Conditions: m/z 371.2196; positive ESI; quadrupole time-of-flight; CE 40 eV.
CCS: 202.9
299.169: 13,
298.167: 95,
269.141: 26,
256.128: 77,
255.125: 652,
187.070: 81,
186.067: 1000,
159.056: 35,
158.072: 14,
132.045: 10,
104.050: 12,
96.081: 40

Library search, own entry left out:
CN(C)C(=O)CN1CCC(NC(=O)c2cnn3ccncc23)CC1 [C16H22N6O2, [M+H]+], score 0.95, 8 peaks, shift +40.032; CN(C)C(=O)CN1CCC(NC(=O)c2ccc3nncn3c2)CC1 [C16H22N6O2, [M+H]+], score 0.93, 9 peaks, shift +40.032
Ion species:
[M+H]+
Predicted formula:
C19H26N6O2
Top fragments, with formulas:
298.167 C16H20N5O+; 255.125 C14H15N4O+; 186.067 C10H8N3O+
Report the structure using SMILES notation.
Cc1cc(C(=O)NC2CCN(CC(=O)N(C)C)CC2)ccc1-n1cncn1
Assigned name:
N-{1-[(dimethylcarbamoyl)methyl]piperidin-4-yl}-3-methyl-4-(1H-1,2,4-triazol-1-yl)benzamide
